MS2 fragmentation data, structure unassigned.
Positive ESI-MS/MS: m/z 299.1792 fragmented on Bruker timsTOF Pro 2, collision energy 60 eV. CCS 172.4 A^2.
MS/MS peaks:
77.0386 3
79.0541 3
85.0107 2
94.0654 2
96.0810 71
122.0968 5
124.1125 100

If [M+H]+ is correct, the neutral compound is 299.1792 - 1.0073 = 298.1719 Da.
Even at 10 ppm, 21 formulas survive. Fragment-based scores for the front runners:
C13H20F2N6 +0.6 ppm, 99%
C15H26N2O2S +1.4 ppm, 100%
C15H23FN2O3 +8.9 ppm, 99%
C13H25F3N2S +9.6 ppm, 93%
Fragments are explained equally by C15H26N2O2S and C13H20F2N6; identified formula C15H26N2O2S (+1.4 ppm, RDBE 4).
Assigned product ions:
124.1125 C8H14N+, loss of C7H13NO2S
122.0968 C8H12N+, loss of C7H15NO2S
96.0810 C6H10N+, loss of C9H17NO2S
79.0541 C6H7+, loss of C9H20N2O2S
77.0386 C6H5+, loss of C9H22N2O2S
Explained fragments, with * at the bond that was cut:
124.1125 *C1CCCC2CCCN12
122.0968 *C1CCCC2CCCN12
96.0810 *CCC1CCCN1*
Confirmed: O=C(NC1(CO)CCSCC1)C1CCCC2CCCN21 (C15H26N2O2S).
